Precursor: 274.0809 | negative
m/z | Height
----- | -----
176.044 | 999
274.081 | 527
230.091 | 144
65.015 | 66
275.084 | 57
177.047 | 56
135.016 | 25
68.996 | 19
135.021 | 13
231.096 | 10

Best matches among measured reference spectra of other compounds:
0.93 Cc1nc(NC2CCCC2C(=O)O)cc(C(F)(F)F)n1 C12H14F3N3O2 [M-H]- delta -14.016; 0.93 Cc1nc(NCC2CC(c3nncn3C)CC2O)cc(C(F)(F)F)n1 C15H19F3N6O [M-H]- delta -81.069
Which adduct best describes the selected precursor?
[M-H]-
Neutral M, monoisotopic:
275.0882
Formula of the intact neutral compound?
C11H12F3N3O2
Fragmentation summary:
230.091 C10H11F3N3-, 176.044 C6H5F3N3-
How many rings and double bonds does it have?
6
Any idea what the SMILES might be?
Cc1nc(NCC2(C(=O)O)CC2)cc(C(F)(F)F)n1
Which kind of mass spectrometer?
Bruker timsTOF Pro 2
CE:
stepped 20/40/60 eV
Collision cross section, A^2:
162.8
